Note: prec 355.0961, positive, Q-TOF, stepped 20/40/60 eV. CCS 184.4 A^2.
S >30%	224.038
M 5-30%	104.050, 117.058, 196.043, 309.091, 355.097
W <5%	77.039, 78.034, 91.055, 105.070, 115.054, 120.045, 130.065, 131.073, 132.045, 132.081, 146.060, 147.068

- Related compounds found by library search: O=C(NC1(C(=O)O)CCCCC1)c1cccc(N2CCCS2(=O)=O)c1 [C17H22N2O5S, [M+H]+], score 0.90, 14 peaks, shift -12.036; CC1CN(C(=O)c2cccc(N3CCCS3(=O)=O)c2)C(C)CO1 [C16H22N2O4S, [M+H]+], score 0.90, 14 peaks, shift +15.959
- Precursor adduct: [M+H]+
- Which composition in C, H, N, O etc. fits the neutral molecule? C15H18N2O6S
- Structure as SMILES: O=C(O)C1COCCN1C(=O)c1cccc(N2CCCS2(=O)=O)c1
